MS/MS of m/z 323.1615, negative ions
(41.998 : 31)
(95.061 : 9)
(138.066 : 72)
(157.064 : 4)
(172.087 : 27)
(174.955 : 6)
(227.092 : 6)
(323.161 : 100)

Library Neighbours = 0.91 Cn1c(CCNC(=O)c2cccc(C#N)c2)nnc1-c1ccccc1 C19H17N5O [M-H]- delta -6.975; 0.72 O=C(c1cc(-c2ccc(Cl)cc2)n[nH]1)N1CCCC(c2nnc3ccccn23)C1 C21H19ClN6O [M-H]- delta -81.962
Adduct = [M-H]-
Neutral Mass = 324.1699
Formula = C17H20N6O
Precursor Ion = C17H19N6O-
Smiles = C(CNC(=O)c1cc(C)nn1C)c1nnc(-c2ccccc2)n1C
Instrument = Orbitrap ID-X
Collision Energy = NCE 20%
